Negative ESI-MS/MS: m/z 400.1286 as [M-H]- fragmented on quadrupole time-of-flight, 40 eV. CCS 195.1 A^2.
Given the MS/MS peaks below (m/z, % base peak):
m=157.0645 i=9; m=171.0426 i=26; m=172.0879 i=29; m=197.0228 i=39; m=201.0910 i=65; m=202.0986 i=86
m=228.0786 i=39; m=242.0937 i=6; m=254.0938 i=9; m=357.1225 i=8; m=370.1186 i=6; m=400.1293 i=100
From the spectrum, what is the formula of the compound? C21H18F3N3O2
Functional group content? amide, benzene ring, imidazole, aryl fluoride
Output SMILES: O=C(Nc1ccc2[nH]c(C3CCCO3)nc2c1)C1CC1c1cc(F)c(F)c(F)c1
